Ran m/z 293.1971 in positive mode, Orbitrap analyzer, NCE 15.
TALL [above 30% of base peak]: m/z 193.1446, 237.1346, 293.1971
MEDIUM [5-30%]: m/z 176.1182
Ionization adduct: [M+H]+. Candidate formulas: C15H24N4O2 (-0.4 ppm), C15H32OS2 (+1.3 ppm), C8H21FN10O (+4.9 ppm); 7 CHNOPSFCl formulas within 5 ppm. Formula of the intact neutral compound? C15H24N4O2. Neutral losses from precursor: C4H8 (butene) to 237.1346, C5H8O2 (a Boc group, as isobutene + CO2) to 193.1446. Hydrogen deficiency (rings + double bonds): 6. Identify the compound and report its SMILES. CC(C)(C)OC(=O)NC1CCCN(c2ncccc2N)C1.
